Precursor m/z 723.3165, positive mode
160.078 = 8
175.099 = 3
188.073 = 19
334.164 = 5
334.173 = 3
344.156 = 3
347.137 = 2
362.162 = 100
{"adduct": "[2M+H]+", "neutral_mass": "361.1539", "formula": "C20H19N5O2", "precursor_ion": "C40H39N10O4+", "fragments": "362.162 C20H20N5O2+", "groups": "amide; lactam; benzene ring", "smiles": "C1(C)(C)C(=O)Nc2ccc(C(=O)Nc3ccc(-c4nc(C)n[nH]4)cc3)cc21", "instrument": "Bruker timsTOF Pro 2", "collision_energy": "60 eV", "ccs": "285.4"}
